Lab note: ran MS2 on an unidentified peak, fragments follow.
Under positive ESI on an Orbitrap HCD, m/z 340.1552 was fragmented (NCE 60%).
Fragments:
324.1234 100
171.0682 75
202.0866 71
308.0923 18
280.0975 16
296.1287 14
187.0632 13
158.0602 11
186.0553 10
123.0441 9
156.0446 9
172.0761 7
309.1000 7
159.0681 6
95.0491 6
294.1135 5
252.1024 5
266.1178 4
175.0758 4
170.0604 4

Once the [M+H]+ adduct is accounted for, M = 340.1552 - 1.0073 = 339.1479 Da.
With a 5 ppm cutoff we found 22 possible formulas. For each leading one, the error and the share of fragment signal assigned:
C13H21N7O2S +0.5 ppm, 74%
C11H23FN5O4P +2.2 ppm, 90%
C20H21NO4 +2.6 ppm, 95%
C10H19F2N7O4 +3.7 ppm, 90%
Of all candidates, C20H21NO4 explains the product ions best (+2.6 ppm, RDBE 11).
Peak-by-peak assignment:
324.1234 C19H18NO4+, loss of CH4
296.1287 C18H18NO3+, loss of C2H4O
280.0975 C17H14NO3+, loss of C3H8O
202.0866 C12H12NO2+, loss of C8H10O2
187.0632 C11H9NO2+, loss of C9H13O2
171.0682 C11H9NO+, loss of C9H13O3
158.0602 C10H8NO+, loss of C10H14O3
Thus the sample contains papaverine (C20H21NO4), drawn as COc1ccc(Cc2nccc3cc(OC)c(OC)cc23)cc1OC.
